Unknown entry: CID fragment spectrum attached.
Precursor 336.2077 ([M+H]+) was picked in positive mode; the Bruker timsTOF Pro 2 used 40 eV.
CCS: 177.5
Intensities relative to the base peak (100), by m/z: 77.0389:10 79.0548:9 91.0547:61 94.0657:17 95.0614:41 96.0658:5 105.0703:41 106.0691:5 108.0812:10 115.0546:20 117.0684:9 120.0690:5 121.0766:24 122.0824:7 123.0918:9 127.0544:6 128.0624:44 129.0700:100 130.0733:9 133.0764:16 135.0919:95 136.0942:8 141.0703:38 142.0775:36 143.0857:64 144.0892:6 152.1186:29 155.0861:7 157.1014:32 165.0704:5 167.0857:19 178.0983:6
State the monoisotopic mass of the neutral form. 335.1998. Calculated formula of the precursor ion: C21H26N3O+. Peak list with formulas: 143.0857 C11H11+, 141.0703 C11H9+, 135.0919 C8H11N2+, 129.0700 C10H9+, 128.0624 C10H8+, 105.0703 C8H9+, 95.0614 C5H7N2+, 91.0547 C7H7+. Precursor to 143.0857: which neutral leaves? C10H15N3O. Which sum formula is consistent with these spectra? C21H25N3O. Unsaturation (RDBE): 11. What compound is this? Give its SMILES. Cn1cc(CC2CN(C(=O)C3C4CCC3(c3ccccc3)C4)C2)cn1. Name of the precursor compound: rac-1-methyl-4-({1-[(1R,4R,5R)-1-phenylbicyclo[2.1.1]hexane-5-carbonyl]azetidin-3-yl}methyl)-1H-pyrazole.
